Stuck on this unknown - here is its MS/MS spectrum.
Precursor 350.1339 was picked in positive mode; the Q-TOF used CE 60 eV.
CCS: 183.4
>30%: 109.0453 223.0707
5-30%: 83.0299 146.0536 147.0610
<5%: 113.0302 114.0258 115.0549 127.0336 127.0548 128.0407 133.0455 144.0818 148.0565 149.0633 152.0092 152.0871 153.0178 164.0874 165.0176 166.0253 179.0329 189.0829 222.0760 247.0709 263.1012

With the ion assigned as [M+H]+, the free molecule has mass 350.1339 - 1.0073 = 349.1266.
We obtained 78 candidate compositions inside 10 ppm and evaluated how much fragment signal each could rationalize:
C17H20FN3O2S +1.7 ppm, 100%
C16H22ClF2NO3 +2.9 ppm, 99%
C15H22F2NO4P +3.4 ppm, 100%
Product-ion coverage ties C17H20FN3O2S with C15H22F2NO4P; formula assigned as C17H20FN3O2S (+1.7 ppm, RDBE 9).
Annotated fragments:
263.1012 C14H16FN2S+, loss of C3H5NO2
247.0709 C13H12FN2S+, loss of C4H9NO2
223.0707 C11H12FN2S+, loss of C6H9NO2
109.0453 C7H6F+, loss of C10H15N3O2S; fluorobenzyl
Product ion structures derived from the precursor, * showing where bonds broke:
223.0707 *Nc1nc(C)c(Cc2ccccc2F)s1
109.0453 *Cc1ccccc1F
Record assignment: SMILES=CC(=O)NC(C)(C)C(=O)Nc1nc(C)c(Cc2ccccc2F)s1; formula=C17H20FN3O2S
